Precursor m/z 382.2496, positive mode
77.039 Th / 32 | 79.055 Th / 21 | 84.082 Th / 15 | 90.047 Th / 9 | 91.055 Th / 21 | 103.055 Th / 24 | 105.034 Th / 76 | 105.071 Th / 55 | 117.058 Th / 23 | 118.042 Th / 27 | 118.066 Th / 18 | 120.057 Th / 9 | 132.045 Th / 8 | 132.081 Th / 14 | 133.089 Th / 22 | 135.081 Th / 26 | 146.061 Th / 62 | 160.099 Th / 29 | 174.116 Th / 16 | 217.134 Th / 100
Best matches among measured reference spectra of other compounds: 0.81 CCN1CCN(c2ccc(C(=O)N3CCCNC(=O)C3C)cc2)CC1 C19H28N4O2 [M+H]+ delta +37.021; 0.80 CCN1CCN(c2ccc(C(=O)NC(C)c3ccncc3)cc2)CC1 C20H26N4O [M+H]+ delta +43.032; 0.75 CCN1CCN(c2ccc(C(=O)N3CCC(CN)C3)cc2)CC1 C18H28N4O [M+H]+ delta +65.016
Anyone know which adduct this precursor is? [M+H]+
Exact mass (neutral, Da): 381.2416
Assigned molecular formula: C23H31N3O2
Peak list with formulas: 217.134 C13H17N2O+, 146.061 C9H8NO+, 105.034 C7H5O+
Key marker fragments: 105.034 = benzoyl; 91.055 = benzyl/tropylium; 77.039 = phenyl
SMILES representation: CCN1CCN(c2ccc(C(=O)N(C)CCc3ccccc3OC)cc2)CC1
So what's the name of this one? 4-(4-ethylpiperazin-1-yl)-N-[2-(2-methoxyphenyl)ethyl]-N-methylbenzamide
MS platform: Bruker timsTOF Pro 2
Which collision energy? 60 eV
Collision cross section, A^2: 201.3
